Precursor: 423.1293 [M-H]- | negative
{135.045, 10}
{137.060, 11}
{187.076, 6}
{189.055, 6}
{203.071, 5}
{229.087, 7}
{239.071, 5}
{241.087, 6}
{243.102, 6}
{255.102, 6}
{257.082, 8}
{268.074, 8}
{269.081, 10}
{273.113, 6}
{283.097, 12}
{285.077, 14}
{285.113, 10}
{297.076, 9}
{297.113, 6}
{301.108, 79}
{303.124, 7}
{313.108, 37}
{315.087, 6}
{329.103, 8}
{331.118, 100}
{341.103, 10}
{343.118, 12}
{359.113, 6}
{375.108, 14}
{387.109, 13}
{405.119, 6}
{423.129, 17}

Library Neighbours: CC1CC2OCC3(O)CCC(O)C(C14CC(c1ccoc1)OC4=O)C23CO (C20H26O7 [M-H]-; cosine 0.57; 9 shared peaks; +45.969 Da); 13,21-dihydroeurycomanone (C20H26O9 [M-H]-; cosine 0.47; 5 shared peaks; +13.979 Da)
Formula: C20H24O10
Name: Pasakbumin b
Smiles: CC1=CC(=O)C(O)C2(C)C1CC1OC(=O)C(O)C3(O)C4(CO4)C(O)C4(O)OCC13C42
Instrument: Orbitrap ID-X, MSn scans merged into one pseudo-MS2
Collision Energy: NCE 15/20/40/60 merged
